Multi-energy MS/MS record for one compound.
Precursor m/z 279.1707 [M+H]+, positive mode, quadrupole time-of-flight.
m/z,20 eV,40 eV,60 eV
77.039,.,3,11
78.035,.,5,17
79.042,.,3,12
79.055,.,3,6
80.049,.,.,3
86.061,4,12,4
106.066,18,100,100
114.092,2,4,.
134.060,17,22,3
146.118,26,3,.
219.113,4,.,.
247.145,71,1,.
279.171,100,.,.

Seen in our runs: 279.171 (C15H23N2O3+) tops the low-energy scan, 106.066 (C7H8N+) tops the high-energy scan.
formula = C15H22N2O3
smiles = COCCC1COCCN1C(=O)C(C)c1cccnc1
name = 1-[3-(2-methoxyethyl)morpholin-4-yl]-2-(pyridin-3-yl)propan-1-one
